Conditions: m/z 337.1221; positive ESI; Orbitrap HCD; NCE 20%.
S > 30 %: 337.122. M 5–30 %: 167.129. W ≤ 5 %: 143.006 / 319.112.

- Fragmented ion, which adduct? [M+H]+
- Exact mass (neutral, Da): 336.1153
- formula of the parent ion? C16H19ClFN4O+
- Anyone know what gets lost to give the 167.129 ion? C8H4ClFO
- Candidate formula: C16H18ClFN4O
- Determine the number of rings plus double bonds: 9
- What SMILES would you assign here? Cc1nc(C2CCN(C(=O)Cc3c(F)cccc3Cl)CC2)n[nH]1
- Can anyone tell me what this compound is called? 2-(2-CHLORO-6-FLUOROPHENYL)-1-[4-(5-METHYL-4H-1,2,4-TRIAZOL-3-YL)PIPERIDIN-1-YL]ETHAN-1-ONE
